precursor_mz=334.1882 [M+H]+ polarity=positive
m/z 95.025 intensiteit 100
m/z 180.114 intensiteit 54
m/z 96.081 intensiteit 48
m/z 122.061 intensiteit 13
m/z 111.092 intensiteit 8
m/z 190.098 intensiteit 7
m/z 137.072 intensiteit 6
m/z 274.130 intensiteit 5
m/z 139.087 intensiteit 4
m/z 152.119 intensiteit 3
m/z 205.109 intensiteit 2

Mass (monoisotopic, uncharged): 333.1801. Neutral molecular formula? C16H23N5O3. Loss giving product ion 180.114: C7H10N2O2. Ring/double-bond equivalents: 8. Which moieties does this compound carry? amide; alcohol; piperidine; pyrazole. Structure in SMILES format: Cc1noc(CC2(O)CCCN(C(=O)c3ccnn3C(C)C)C2)n1. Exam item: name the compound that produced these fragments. 3-[(3-methyl-1,2,4-oxadiazol-5-yl)methyl]-1-[1-(propan-2-yl)-1H-pyrazole-5-carbonyl]piperidin-3-ol. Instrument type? Bruker timsTOF Pro 2. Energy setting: 40 eV. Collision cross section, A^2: 176.0.
